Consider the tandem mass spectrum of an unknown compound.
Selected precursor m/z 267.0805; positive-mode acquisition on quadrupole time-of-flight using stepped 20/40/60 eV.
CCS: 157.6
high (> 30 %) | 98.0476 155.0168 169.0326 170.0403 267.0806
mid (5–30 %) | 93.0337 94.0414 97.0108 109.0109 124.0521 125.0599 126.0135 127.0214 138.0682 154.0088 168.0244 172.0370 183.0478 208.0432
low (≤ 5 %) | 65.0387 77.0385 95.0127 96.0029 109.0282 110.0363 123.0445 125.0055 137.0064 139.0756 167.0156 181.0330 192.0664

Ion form [M+H]+; neutral M computed as 267.0805 - 1.0073 = 266.0732.
32 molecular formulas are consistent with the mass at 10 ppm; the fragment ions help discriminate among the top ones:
C9H15FN2O4S -1.6 ppm, 97%
C12H14N2O3S +2.7 ppm, 98%
C10H19O4PS -3.5 ppm, 84%
C7H15ClN6OS +5.9 ppm, 98%
Rather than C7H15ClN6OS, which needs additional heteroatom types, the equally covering C12H14N2O3S is selected (+2.7 ppm, RDBE 7).
Given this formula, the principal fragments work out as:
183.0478 C9H11O2S+, loss of C3H4N2O
170.0403 C8H10O2S+, loss of C4H5N2O
169.0326 C8H9O2S+, loss of C4H6N2O
155.0168 C7H7O2S+, loss of C5H8N2O
127.0214 C6H7OS+, loss of C6H8N2O2
109.0109 C6H5S+, loss of C6H10N2O3
98.0476 C4H6N2O+, loss of C8H9O2S
94.0414 C6H6O+, loss of C6H9N2O2S
93.0337 C6H5O+, loss of C6H10N2O2S
Structural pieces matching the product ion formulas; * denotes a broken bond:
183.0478 *CSc1ccc(OC)c(OC)c1
170.0403 *Sc1ccc(OC)c(OC)c1
169.0326 *Sc1ccc(OC)c(OC)c1
98.0476 *Cc1nnc(C)o1
With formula C12H14N2O3S, the structure that explains the spectrum is COc1ccc(SCc2nnc(C)o2)cc1OC.
